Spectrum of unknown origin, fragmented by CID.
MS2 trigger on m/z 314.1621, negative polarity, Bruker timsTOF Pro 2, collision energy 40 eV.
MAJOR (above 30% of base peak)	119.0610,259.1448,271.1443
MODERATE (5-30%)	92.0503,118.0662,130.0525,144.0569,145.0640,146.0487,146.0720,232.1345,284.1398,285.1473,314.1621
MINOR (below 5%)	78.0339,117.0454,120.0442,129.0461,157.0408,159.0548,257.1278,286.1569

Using [M-H]-, the arithmetic 314.1621 + 1.0073 gives 315.1694 Da for M.
Neutral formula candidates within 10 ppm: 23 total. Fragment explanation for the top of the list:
C16H21N5O2 -0.5 ppm, 96%
C13H22FN5O3 -4.1 ppm, 95%
C14H26N3O3P -5.7 ppm, 89%
The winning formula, C16H21N5O2, shows a -0.5 ppm deviation and RDBE 9.
Fragment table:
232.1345 C14H18NO2-, loss of C2H2N4
145.0640 C10H9O-, loss of C6H11N5O
144.0569 C8H6N3-, loss of C8H14N2O2
118.0662 C8H8N-, loss of C8H12N4O2
92.0503 C6H6N-, loss of C10H14N4O2
Putative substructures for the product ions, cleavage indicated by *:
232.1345 *c1ccc(NC(=O)CCC2CCOCC2)cc1
92.0503 *Nc1ccc(*)cc1
In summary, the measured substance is O=C(CCC1CCOCC1)Nc1ccc(Cc2nnn[nH]2)cc1, of composition C16H21N5O2.
